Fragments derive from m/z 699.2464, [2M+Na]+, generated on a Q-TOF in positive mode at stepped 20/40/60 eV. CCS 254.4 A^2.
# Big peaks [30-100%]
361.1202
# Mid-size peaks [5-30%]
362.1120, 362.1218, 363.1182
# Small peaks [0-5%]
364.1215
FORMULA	C16H22N2O4S
PRECURSOR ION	C32H44N4NaO8S2+
